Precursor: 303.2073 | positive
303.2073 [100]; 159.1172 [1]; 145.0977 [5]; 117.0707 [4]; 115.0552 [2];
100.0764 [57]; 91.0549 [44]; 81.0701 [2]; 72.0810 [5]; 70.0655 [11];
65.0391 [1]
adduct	[M+H]+
formula	C18H26N2O2
fragments	145.0977 C6H13N2O2+, 117.0707 C9H9+, 100.0764 C5H10NO+, 91.0549 C7H7+, 72.0810 C4H10N+, 70.0655 C4H8N+
rdbe	7
groups	amide, tertiary amine, benzene ring, morpholine
smiles	CN1CCOC(C(=O)NCC2(Cc3ccccc3)CCC2)C1
name	N-[(1-benzylcyclobutyl)methyl]-4-methylmorpholine-2-carboxamide
instrument	Bruker timsTOF Pro 2
collision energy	20/40/60 eV combined
ccs	175.9
